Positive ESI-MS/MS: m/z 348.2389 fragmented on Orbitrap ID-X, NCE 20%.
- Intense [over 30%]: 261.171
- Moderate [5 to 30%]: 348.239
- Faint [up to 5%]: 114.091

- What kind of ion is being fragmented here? [M+H]+
- Candidate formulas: C18H29N5O2 (-1.4 ppm), C13H29F4N5O (+2.3 ppm), C15H30FN5O3 (-4.7 ppm); 6 CHNOPSFCl formulas within 5 ppm
- Elemental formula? C18H29N5O2
- Proposed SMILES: c1nccnc1NC1CCC(C(=O)N(C)CCN2CCOCC2)CC1
